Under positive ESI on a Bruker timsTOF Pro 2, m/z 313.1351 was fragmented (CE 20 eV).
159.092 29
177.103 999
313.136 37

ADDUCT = [M+H]+
FORMULA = C18H17FN2O2
SMILES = CC1CN(C(=O)Cc2ccc(F)cc2)c2ccccc2C(=O)N1
NAME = 1-[2-(4-fluorophenyl)acetyl]-3-methyl-2,3,4,5-tetrahydro-1H-1,4-benzodiazepin-5-one
